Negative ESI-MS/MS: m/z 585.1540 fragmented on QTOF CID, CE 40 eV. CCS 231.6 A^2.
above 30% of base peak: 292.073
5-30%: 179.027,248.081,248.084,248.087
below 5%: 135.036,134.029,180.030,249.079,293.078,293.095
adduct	[2M-H]-
formula	C13H12FN3O4
fragments	292.073 C13H11FN3O4-, 248.084 C12H11FN3O2-, 135.036 C7H4FN2-
smiles	O=C(O)C1COCCN1C(=O)c1cc(F)cc2[nH]cnc12
